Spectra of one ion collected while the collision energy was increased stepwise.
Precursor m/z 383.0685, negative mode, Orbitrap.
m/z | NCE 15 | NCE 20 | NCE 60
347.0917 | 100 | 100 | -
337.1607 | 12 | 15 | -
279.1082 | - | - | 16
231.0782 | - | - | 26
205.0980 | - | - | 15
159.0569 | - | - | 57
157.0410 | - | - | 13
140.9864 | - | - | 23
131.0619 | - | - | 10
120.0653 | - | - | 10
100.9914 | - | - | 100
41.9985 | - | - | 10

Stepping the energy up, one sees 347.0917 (C16H16ClN4O3-) lose its lead to 100.9914 (C3H2ClN2-).
1. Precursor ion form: [M+Cl]-
2. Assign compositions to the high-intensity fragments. 347.0917 C16H16ClN4O3-, 205.0980 C11H13N2O2-, 159.0569 C9H7N2O-, 157.0410 C9H5N2O-, 140.9864 C5H2ClN2O-, 100.9914 C3H2ClN2-, 41.9985 CNO-
3. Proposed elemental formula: C16H17ClN4O3
4. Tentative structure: COCC(=O)N1CCc2cc(NC(=O)Cn3cc(Cl)cn3)ccc21
